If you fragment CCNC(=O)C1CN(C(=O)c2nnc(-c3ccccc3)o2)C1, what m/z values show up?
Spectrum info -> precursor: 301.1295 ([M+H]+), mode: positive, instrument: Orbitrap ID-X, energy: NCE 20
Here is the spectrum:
44.013 (3, CH2NO+), 58.065 (36, C3H8N+), 72.044 (7, C3H6NO+), 82.065 (11, C5H8N+), 100.075 (7, C5H10NO+), 111.091 (6, C6H11N2+), 147.055 (4, C8H7N2O+), 155.081 (100, C7H11N2O2+), 202.061 (3, C10H8N3O2+), 301.130 (13, C15H17N4O3+)
